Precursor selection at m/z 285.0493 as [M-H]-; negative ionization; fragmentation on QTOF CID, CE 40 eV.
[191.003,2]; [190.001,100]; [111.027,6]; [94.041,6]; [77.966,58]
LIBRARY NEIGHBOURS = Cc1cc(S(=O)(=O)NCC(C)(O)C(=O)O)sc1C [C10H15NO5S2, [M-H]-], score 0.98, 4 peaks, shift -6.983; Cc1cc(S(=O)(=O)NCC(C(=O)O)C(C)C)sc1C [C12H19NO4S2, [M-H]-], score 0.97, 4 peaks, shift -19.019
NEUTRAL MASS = 286.0558
FORMULA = C10H14N4O2S2
SMILES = Cc1cc(S(=O)(=O)NC(C)c2nc[nH]n2)sc1C
